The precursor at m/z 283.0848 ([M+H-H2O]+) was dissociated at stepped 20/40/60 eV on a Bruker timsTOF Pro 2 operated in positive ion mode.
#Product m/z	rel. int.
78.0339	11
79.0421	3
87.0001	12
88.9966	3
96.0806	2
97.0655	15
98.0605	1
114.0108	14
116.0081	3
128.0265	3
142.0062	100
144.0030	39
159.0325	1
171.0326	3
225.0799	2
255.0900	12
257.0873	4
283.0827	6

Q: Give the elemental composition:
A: C13H17ClN2O4
Q: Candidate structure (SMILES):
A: Cn1cc(Cl)cc1C(=O)NCC1(C(=O)O)CCOCC1
